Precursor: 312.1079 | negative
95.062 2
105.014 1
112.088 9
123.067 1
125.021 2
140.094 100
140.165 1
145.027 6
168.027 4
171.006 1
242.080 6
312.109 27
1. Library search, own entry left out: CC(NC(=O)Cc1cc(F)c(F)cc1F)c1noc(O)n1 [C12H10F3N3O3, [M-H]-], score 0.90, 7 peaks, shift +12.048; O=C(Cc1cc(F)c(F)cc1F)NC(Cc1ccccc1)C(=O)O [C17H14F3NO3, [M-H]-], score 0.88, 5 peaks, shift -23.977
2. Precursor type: [M-H]-
3. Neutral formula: C13H14F3N5O
4. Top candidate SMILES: c1c(F)c(F)cc(CC(=O)NC(CCC)c2nnn[nH]2)c1F
5. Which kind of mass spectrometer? Bruker timsTOF Pro 2
6. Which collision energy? 20/40/60 eV combined
7. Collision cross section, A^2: 172.8
